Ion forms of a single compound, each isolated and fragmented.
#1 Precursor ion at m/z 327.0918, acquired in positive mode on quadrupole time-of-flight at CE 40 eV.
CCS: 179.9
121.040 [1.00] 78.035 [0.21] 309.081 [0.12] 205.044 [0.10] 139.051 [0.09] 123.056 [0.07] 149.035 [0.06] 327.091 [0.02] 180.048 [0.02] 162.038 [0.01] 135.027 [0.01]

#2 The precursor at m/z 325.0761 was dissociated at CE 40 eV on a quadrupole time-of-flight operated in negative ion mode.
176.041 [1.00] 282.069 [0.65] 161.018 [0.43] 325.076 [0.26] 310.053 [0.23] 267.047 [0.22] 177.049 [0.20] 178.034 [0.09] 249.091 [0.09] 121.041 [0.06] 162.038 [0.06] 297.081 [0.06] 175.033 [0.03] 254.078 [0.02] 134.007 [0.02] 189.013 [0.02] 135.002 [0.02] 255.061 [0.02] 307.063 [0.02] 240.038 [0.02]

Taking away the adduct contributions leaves 326.0845 from 327.0918 as [M+H]+; 326.0834 from 325.0761 as [M-H]-.
Molecular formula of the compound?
C16H14N4O2S
For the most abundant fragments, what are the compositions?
from the [M+H]+ precursor, 309.081 C16H13N4OS+, 205.044 C10H9N2OS+, 123.056 C6H7N2O+, 121.040 C6H5N2O+, 78.035 C5H4N+
Annotated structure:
CCc1ccc2nc(NC(=O)c3ccc(C(N)=O)cn3)sc2c1
